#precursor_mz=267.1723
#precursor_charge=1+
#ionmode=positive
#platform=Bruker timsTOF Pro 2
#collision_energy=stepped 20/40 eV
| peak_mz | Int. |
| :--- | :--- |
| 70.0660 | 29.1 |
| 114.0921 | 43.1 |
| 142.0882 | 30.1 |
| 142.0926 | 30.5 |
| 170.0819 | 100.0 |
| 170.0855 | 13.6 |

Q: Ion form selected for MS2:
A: [M+H]+
Q: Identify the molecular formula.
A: C14H22N2O3
Q: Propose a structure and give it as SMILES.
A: CC1=CCCN(C(=O)CN2CCCCC(O)C2=O)C1
